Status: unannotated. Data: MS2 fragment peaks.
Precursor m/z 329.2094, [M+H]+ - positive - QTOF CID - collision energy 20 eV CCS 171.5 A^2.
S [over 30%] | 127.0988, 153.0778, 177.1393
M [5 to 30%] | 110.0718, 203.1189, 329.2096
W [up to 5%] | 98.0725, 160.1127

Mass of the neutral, [M+H]+ basis: 329.2094 - 1.0073 = 328.2021 Da
Neutral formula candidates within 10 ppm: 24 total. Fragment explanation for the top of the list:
C14H25FN6O2 -0.5 ppm, 59%
C9H26ClFN10 +2.1 ppm, 65%
C15H29N4O2P -2.1 ppm, 59%
C17H24N6O +2.9 ppm, 67%
C14H28N6OS -7.3 ppm, 59%
Tie-break: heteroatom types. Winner C17H24N6O (+2.9 ppm, RDBE 9); runner-up C9H26ClFN10 needs more element kinds.
Given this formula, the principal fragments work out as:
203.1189 C12H15N2O+, loss of C5H10N4
177.1393 C11H17N2+, loss of C6H8N4O
160.1127 C11H14N+, loss of C6H11N5O
153.0778 C6H9N4O+, loss of C11H16N2
127.0988 C5H11N4+, loss of C12H14N2O
110.0718 C5H8N3+, loss of C12H17N3O
98.0725 C4H8N3+, loss of C13H17N3O
Q: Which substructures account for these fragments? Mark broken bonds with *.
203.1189 *C(=O)NCC1CCN(c2ccccc2)C1
177.1393 *NCC1CCN(c2ccccc2)C1
160.1127 *CC1CCN(c2ccccc2)C1
153.0778 *C(=O)NCc1nncn1CC
The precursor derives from 3-[(4-ethyl-4H-1,2,4-triazol-3-yl)methyl]-1-[(1-phenylpyrrolidin-3-yl)methyl]urea (C17H24N6O), SMILES c1nnc(CNC(=O)NCC2CCN(c3ccccc3)C2)n1CC.
